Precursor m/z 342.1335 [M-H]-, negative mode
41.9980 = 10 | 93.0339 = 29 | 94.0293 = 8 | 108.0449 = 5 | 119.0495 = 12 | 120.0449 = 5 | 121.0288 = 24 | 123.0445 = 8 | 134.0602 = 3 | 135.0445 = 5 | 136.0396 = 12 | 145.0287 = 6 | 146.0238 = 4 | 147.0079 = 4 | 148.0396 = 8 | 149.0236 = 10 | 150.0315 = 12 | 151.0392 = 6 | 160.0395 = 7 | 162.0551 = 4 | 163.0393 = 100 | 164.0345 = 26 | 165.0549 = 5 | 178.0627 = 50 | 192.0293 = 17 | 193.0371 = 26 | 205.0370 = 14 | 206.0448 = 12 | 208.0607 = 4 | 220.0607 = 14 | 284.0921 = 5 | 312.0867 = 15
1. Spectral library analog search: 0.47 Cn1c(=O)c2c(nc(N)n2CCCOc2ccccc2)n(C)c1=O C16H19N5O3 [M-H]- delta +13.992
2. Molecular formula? C19H21NO5
3. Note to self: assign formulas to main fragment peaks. 312.0867 C17H14NO5-; 220.0607 C11H10NO4-; 206.0448 C10H8NO4-; 205.0370 C10H7NO4-; 178.0627 C10H10O3-; 163.0393 C9H7O3-; 121.0288 C7H5O2-; 93.0339 C6H5O-
4. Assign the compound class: Cinnamic acids and derivatives
5. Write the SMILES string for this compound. c1cc(O)ccc1CCNC(=O)C=Cc1cc(OC)c(O)c(OC)c1
6. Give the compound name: N-Trans-Sinapoyltyramine
7. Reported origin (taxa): Raphanus sativus, Lindera glauca
8. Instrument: Orbitrap ID-X
9. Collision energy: NCE 60
